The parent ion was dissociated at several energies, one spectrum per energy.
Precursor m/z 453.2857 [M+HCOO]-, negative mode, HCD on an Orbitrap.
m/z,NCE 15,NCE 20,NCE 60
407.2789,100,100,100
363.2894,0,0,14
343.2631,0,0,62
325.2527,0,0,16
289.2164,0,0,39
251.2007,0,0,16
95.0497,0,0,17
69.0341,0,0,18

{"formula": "C24H40O5", "class": "Lipids and lipid-like molecules > Steroids and steroid derivatives > Bile acids, alcohols and derivatives", "np_class": "Terpenoids / Steroids / Cholane steroids", "smiles": "CC(CCC(=O)O)C1CCC2C3C(O)CC4CC(O)CCC4(C)C3CC(O)C12C", "name": "cholic acid"}
